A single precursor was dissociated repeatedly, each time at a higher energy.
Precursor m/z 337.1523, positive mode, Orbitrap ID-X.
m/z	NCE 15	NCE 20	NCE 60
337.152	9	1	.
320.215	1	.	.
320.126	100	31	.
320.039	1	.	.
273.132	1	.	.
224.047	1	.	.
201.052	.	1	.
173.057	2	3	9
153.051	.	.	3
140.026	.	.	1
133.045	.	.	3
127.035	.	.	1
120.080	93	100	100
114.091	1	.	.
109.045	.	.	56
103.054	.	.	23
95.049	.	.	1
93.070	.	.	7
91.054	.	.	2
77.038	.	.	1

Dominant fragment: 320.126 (C18H17F3NO+) at low energy, 120.080 (C8H10N+) at high energy.
Question: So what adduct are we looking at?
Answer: [M+H]+
Question: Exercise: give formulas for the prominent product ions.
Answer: 320.126 C18H17F3NO+, 120.080 C8H10N+, 103.054 C8H7+
Question: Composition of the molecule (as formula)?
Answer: C18H19F3N2O
Question: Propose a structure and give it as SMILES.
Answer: NC(CNC(=O)CC(c1ccccc1)C(F)(F)F)c1ccccc1
